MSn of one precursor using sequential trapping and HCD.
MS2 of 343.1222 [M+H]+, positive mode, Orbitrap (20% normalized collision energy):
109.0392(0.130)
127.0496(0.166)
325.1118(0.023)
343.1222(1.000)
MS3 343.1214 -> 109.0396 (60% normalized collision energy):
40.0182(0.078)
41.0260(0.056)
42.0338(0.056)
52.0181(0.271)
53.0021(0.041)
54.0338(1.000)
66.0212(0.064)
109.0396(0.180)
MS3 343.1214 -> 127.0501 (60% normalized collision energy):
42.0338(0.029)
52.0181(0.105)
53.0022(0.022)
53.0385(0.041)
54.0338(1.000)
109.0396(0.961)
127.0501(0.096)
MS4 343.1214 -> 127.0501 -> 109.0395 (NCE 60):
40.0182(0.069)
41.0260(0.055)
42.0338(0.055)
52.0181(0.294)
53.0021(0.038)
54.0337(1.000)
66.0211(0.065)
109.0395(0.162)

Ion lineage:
C17H19N4O2S+ -(C12H14N2OS)-> C5H5N2O+
Which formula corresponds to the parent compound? C17H18N4O2S
SMILES: n1c(-c2ccc(OCCC)cc2)csc1NC(=O)c1ccn(C)n1
